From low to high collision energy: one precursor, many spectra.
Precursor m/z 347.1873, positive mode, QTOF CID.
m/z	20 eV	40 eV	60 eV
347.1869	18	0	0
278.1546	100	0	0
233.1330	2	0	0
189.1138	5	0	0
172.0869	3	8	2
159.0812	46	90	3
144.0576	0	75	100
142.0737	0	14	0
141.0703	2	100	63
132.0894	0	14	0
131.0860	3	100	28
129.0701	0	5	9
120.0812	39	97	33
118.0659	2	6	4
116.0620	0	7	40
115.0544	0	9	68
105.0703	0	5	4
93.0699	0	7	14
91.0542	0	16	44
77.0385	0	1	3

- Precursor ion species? [M+H]+
- Predicted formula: C21H22N4O
- Propose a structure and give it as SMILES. Cc1ccccc1C1CC1C(=O)NCc1ccccc1Cn1cncn1
- What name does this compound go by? 2-(2-methylphenyl)-N-({2-[(1H-1,2,4-triazol-1-yl)methyl]phenyl}methyl)cyclopropane-1-carboxamide
